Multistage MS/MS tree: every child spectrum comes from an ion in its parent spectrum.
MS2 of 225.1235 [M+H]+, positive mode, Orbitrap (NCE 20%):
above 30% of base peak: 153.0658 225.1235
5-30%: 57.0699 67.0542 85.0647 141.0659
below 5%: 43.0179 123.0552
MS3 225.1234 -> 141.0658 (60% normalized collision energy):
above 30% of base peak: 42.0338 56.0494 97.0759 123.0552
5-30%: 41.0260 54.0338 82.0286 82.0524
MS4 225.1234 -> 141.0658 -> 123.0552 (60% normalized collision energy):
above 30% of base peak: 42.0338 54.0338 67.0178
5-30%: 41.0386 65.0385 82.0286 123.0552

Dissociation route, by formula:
C11H17N2O3+ -(C5H8O)-> C6H9N2O2+ -(H2O)-> C6H7N2O+
1. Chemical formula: C11H16N2O3
2. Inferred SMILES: Cc1nn(C2CCOCC2)c(C)c1C(=O)O
